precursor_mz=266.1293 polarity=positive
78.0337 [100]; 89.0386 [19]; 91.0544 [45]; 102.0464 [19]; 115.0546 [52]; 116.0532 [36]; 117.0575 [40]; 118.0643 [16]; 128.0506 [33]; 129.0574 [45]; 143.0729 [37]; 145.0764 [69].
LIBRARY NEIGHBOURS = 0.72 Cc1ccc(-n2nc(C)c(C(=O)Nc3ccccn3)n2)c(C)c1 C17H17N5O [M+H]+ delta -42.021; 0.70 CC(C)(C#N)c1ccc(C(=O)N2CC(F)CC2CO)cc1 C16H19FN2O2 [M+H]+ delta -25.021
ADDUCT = [M+H]+
FORMULA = C16H15N3O
SMILES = CCn1ccc2cc(NC(=O)c3ccccn3)ccc21
INSTRUMENT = Bruker timsTOF Pro 2
COLLISION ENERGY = 60 eV
CCS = 163.7
